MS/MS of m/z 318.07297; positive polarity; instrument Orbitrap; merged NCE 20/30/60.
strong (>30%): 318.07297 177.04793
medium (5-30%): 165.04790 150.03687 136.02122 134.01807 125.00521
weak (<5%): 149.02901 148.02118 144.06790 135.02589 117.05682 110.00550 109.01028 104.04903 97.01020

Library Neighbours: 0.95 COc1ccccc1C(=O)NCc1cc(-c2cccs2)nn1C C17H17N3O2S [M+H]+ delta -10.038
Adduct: [M+H]+
Candidate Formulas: C15H15N3OS2 (+0.1 ppm), C12H11ClF3N5 (+0.6 ppm), C7H8F5N7O2 (-0.9 ppm), C13H16ClNO6 (-2.9 ppm), C12H16FN3O2S2 (-3.5 ppm); 31 CHNOPSFCl formulas within 5 ppm
Formula: C15H15N3OS2
Fragments: 177.04793 C9H9N2S+; 165.04790 C8H9N2S+; 125.00521 C6H5OS+
Smiles: Cc1csc(C(=O)NCc2cc(-c3cccs3)nn2C)c1
